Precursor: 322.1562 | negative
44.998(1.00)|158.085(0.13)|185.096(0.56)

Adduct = [M+HCOO]-
Neutral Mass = 277.1579
Formula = C18H19N3
Smiles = Cc1nc(-c2cccc(NCc3ccccc3)c2)[nH]c1C
Instrument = Orbitrap ID-X
Collision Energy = NCE 60%
